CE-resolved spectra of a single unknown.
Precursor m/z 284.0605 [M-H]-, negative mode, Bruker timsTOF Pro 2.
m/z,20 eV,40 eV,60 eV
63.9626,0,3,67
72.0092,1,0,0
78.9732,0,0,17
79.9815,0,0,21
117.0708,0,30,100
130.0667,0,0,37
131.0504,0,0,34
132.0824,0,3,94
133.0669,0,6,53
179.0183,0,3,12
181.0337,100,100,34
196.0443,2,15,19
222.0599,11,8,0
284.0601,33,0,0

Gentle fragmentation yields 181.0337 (C9H9O2S-) as the main ion, while stronger fragmentation makes 117.0708 (C9H9-) the main ion.
fragments: 222.0599 C11H12NO2S-, 196.0443 C9H10NO2S-, 181.0337 C9H9O2S-, 179.0183 C9H7O2S-, 117.0708 C9H9-, 79.9815 H2NO2S-, 78.9732 HNO2S-, 63.9626 O2S-
formula: C12H15NO5S
name: 2-(2,3-dihydro-1H-indene-5-sulfonamido)-3-hydroxypropanoic acid
smiles: OC(=O)C(CO)NS(=O)(=O)c1ccc2c(c1)CCC2
